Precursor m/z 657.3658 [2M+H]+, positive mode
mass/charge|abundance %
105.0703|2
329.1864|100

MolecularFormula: C19H24N2O3
Annotate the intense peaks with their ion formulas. 329.1864 C19H25N2O3+
Proposed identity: 4-(3-cyclopropyl-3-hydroxyazetidine-1-carbonyl)-1-[(4-methylphenyl)methyl]pyrrolidin-2-one
Give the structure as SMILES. N1(Cc2ccc(C)cc2)CC(C(=O)N2CC(O)(C3CC3)C2)CC1=O
MS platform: Bruker timsTOF Pro 2
Which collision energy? 20 eV
CCS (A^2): 259.7
